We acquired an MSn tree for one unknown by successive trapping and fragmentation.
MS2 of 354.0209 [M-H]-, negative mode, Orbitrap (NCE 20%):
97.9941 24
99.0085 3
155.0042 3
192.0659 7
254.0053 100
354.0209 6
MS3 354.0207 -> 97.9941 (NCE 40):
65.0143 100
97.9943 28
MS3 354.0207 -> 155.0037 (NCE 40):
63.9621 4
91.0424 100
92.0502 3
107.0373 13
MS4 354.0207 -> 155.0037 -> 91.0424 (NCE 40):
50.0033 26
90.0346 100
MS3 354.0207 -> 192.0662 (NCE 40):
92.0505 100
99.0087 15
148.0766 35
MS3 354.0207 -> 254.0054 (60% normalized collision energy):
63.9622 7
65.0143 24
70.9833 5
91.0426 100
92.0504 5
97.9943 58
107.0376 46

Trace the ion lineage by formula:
C13H12N3O5S2- -(C10H10NO5S)-> C3H2N2S-
C13H12N3O5S2- -(C7H7N2O3S)-> C6H5NO2S- -(O2S)-> C6H5N-
C13H12N3O5S2- -(C3H2N2O2S2)-> C10H10NO3-
C13H12N3O5S2- -(C4H4O3)-> C9H8N3O2S2-
FORMULA: C13H13N3O5S2
CLASS: Benzenesulfonamides
SMILES: c1cc(NC(=O)CCC(=O)O)ccc1S(=O)(=O)Nc1nccs1
NAME: succinylsulfathiazole
